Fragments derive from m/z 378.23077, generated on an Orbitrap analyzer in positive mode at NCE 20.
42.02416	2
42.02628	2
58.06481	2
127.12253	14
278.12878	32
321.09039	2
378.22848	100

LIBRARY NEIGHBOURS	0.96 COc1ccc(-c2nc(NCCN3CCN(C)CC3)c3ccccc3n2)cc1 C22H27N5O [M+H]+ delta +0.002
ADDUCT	[M+H]+
FORMULA	C19H31N5OS
SMILES	Cc1nnc(N2CCC(OCC#CCN3CCN(C(C)C)CC3)CC2)s1
